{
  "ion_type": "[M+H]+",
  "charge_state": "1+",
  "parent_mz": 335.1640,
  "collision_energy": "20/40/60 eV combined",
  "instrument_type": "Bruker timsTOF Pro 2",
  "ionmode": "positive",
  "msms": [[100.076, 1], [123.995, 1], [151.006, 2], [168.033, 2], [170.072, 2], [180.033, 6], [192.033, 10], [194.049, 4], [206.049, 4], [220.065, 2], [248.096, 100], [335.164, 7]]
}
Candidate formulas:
C17H23ClN4O (+2.0 ppm), C17H22F4O2 (+3.4 ppm), C16H28Cl2N2O (-3.4 ppm), C18H26N2S2 (+8.9 ppm); 45 CHNOPSFCl formulas within 10 ppm
Formula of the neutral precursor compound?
C17H23ClN4O
Formula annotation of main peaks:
248.096 C13H15ClN3+, 192.033 C9H7ClN3+, 180.033 C8H7ClN3+
Which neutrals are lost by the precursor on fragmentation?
C4H9NO (morpholine) to 248.096
Report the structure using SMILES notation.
c1(N2CCCCC2CN2CCOCC2)nc(C)c(C#N)cc1Cl
